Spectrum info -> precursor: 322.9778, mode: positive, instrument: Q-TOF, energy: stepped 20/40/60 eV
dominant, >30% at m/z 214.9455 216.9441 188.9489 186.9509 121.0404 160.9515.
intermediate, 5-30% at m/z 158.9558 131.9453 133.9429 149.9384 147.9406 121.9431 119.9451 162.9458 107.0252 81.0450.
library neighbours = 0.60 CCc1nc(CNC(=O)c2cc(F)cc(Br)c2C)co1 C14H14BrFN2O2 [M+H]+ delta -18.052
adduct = [M+H]+
neutral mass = 321.9702
formula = C11H7BrN4O3
smiles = O=c1c(Br)cncn1Cc1nc(-c2ccco2)no1
name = 5-bromo-3-{[3-(furan-2-yl)-1,2,4-oxadiazol-5-yl]methyl}-3,4-dihydropyrimidin-4-one
